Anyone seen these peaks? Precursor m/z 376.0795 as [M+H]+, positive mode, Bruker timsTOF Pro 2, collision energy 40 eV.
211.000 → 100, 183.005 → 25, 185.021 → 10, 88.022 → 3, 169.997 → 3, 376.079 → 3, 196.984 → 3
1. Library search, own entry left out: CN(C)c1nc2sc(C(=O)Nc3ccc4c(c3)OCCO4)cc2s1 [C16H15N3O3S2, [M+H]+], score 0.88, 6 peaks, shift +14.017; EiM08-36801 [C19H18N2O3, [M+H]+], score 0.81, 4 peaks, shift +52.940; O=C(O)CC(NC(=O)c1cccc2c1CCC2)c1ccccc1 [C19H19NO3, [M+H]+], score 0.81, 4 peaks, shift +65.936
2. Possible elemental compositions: C12H20F2NO6PS (+1.4 ppm), C17H17N3O3S2 (+2.9 ppm), C12H24Cl2N3O2PS (+4.9 ppm), C12H12ClF6N5 (+9.8 ppm); 142 CHNOPSFCl formulas within 10 ppm
3. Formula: C17H17N3O3S2
4. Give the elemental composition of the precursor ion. C17H18N3O3S2+
5. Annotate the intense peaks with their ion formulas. 211.000 C8H7N2OS2+; 185.021 C7H9N2S2+; 183.005 C7H7N2S2+; 169.997 C6H6N2S2+
6. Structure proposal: CN(C)c1nc2sc(C(=O)Nc3ccc4c(c3)OCCCO4)cc2s1
